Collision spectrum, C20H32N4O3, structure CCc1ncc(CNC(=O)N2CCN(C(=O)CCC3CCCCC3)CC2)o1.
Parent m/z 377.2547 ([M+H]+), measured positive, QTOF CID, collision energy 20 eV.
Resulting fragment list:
Ion m/z	Relative intensity
268.202	100
377.255	94
110.061	68
225.197	30
87.093	24
130.098	18
239.151	18
251.176	16
